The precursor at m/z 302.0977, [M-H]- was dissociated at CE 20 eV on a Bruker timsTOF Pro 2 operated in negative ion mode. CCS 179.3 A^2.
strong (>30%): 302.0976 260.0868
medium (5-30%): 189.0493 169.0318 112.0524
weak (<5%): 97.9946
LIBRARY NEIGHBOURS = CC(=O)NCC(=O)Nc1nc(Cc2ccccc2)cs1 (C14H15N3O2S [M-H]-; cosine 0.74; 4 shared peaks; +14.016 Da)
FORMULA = C15H17N3O2S
FRAGMENTS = 260.0868 C13H14N3OS-, 189.0493 C10H9N2S-
SMILES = CC(=O)N(C)CC(=O)Nc1nc(Cc2ccccc2)cs1
NAME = N-(4-benzyl-1,3-thiazol-2-yl)-2-(N-methylacetamido)acetamide
